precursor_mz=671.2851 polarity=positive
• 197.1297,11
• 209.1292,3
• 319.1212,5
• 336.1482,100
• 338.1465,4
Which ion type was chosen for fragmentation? [2M+H]+. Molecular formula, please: C17H22ClN3O2. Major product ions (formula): 336.1482 C17H23ClN3O2+, 319.1212 C17H20ClN2O2+, 197.1297 C10H17N2O2+. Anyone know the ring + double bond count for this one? 8. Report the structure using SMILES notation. c1ccc(N2CC(C(=O)N3CCCC(CN)C3)CC2=O)c(Cl)c1. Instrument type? Bruker timsTOF Pro 2. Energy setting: 40 eV. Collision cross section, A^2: 247.6.
